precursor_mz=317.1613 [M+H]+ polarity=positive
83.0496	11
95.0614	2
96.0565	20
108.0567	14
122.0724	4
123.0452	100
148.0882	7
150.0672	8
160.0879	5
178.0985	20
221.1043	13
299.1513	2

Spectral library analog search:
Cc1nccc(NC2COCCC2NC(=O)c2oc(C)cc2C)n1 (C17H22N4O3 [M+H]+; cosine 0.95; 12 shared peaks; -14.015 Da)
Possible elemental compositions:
C15H28Cl2F2 (+1.3 ppm), C16H20N4O3 (+1.5 ppm), C11H21ClN8O (+4.2 ppm), C10H21N8O2P (+4.8 ppm), C15H24O7 (+5.8 ppm); 36 CHNOPSFCl formulas within 10 ppm
Based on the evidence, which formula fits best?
C16H20N4O3
What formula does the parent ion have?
C16H21N4O3+
Molecular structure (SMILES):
Cc1cc(C)c(C(=O)NC2CCOCC2Nc2ccncn2)o1
Which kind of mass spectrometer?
Bruker timsTOF Pro 2
Energy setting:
40 eV
Collision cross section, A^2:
181.3
